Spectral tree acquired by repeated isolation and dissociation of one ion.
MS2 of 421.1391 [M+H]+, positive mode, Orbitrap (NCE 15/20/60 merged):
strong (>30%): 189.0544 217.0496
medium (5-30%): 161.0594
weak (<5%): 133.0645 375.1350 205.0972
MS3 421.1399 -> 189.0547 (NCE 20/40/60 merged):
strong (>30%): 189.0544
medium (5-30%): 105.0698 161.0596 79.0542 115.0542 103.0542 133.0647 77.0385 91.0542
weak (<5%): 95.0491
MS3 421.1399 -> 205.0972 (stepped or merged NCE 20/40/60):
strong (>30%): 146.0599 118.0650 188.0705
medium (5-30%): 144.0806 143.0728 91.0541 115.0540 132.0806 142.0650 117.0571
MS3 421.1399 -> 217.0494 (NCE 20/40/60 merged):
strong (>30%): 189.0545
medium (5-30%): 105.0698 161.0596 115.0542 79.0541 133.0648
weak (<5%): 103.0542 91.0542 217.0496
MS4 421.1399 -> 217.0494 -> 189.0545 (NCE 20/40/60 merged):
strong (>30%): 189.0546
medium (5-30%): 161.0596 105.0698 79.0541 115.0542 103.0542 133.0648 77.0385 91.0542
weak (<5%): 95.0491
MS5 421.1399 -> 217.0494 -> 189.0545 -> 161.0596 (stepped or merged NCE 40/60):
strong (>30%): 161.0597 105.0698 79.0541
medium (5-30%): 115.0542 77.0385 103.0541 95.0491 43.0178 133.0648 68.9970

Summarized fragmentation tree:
C23H21N2O6+ -(C12H12N2O3)-> C11H9O3+
C23H21N2O6+ -(C12H8O4)-> C11H13N2O2+
C23H21N2O6+ -(C11H12N2O2)-> C12H9O4+ -(CO)-> C11H9O3+ -(CO)-> C10H9O2+
Formula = C23H20N2O6
Name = EiM07-20340
Smiles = Cc1c(CC(=O)NC(Cc2c[nH]c3ccccc23)C(=O)O)c(=O)oc2cc(O)ccc12
